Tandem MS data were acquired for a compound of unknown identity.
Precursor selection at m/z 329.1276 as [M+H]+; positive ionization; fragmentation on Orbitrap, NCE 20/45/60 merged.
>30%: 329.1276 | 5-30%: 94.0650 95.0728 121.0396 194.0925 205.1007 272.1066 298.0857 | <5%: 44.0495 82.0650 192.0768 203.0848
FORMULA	C13H20N4O4S
RDBE	6
GROUPS	aniline nitrogen; sulfonamide; pyrrolidine; pyrimidine
SMILES	CCS(=O)(=O)N1CC2CN(c3cc(=O)n(C)c(=O)[nH]3)CC2C1
